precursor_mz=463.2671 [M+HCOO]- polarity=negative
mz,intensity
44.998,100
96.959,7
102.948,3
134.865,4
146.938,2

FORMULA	C21H34N6O3
FRAGMENTS	44.998 CHO2-
SMILES	C1CN(C(=O)OCC)CCN1C(=O)CCC1CCCN(c2cc(NCC)ncn2)C1
INSTRUMENT	Orbitrap ID-X
COLLISION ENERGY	NCE 60%
